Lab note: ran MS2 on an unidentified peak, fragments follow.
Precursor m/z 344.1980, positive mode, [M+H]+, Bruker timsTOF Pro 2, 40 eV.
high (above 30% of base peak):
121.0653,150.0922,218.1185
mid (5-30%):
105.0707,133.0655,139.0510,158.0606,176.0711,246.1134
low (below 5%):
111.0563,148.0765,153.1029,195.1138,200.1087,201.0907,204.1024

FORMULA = C19H25N3O3
SMILES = CC(C)(C)c1noc(CCCC(=O)N2CCc3ccc(O)cc3C2)n1
